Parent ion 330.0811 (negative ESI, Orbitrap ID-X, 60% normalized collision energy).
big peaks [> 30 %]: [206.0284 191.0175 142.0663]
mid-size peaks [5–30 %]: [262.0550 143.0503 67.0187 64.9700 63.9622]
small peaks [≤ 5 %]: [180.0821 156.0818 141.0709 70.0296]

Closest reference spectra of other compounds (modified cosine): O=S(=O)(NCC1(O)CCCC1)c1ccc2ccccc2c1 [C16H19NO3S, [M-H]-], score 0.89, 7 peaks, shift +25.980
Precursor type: [M-H]-
Molecular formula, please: C17H17NO4S
Fragment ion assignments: 206.0284 C10H8NO2S-; 191.0175 C10H7O2S-; 64.9700 HO2S-
Proposed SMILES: CC(O)(CNS(=O)(=O)c1cccc2ccccc12)c1ccco1
